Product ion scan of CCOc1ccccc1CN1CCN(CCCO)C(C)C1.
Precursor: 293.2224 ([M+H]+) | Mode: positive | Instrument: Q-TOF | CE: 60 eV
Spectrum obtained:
(77.039, 19)
(79.055, 10)
(91.055, 100)
(105.070, 4)
(107.050, 21)
(107.086, 3)
(115.055, 7)
(135.081, 2)
